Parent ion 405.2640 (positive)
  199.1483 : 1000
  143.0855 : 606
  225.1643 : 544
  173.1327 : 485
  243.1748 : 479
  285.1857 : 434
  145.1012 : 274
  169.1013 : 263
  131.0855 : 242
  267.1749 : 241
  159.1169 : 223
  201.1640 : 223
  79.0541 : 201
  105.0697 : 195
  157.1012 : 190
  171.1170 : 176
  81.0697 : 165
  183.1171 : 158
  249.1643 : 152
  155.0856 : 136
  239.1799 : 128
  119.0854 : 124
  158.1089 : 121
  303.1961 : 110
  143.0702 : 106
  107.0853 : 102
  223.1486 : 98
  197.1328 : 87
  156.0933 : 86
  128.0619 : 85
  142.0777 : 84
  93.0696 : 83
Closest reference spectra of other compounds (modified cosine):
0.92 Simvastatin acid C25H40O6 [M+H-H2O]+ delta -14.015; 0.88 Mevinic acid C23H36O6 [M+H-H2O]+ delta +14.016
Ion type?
[M+H]+
Top-ranked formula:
C24H36O5
How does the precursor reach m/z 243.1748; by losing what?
C7H14O4
Biosynthetic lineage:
Polyketides > Cyclic polyketides > Monacolins and Monacolin derivatives
Candidate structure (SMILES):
CCC(C)C(=O)OC1CC(C)C=C2C=CC(C)C(CCC3CC(O)CC(=O)O3)C21
What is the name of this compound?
lovastatin
Natural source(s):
Aspergillus terreus, Monascus ruber, Monascus purpureus, among others
Instrument:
Orbitrap ID-X
Collision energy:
merged NCE 15/20/60
